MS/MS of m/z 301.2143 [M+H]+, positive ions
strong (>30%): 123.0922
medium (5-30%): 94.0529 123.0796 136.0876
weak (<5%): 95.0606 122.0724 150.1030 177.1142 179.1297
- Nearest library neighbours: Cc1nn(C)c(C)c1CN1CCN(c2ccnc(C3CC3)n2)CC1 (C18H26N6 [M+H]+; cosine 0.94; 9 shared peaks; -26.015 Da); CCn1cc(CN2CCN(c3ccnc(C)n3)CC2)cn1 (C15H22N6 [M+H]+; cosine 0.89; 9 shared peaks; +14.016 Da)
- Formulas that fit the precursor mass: C16H24N6 (+2.6 ppm), C20H28O2 (-6.4 ppm), C15H28N2O4 (+7.0 ppm), C13H28N6S (-8.6 ppm); 9 CHNOPSFCl formulas within 10 ppm
- Composition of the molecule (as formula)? C16H24N6
- Note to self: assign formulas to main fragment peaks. 136.0876 C7H10N3+; 123.0922 C7H11N2+; 123.0796 C6H9N3+
- Propose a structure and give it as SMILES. Cc1nccc(N2CCN(Cc3c(C)nn(C)c3C)CC2)n1
- Which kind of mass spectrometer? Bruker timsTOF Pro 2
- Which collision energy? 40 eV
- CCS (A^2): 181.9
